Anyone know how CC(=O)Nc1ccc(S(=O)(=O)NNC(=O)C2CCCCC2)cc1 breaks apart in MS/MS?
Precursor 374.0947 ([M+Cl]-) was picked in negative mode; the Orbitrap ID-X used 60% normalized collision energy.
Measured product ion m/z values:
- Tall [>30%]: 134.060 198.022
- Medium [5-30%]: 41.998 150.055
- Short [<5%]: 92.050
